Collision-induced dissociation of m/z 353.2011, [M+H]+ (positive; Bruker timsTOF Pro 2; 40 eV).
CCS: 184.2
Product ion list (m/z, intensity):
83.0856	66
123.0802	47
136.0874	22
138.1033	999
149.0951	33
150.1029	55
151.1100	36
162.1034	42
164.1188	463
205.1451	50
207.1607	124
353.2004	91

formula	C17H28N4O2S
smiles	CC(C)c1ccnc(N2CCN(S(=O)(=O)CC3CCCC3)CC2)n1
